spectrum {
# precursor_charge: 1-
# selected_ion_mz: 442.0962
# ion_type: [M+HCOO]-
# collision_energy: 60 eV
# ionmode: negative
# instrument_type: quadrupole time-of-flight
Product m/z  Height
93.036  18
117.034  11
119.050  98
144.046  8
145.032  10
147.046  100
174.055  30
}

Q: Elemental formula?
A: C21H19NO5S
Q: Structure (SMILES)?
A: c1cccc2cc(C(=O)N(Cc3ccccc3)C3CCS(=O)(=O)C3)c(=O)oc12
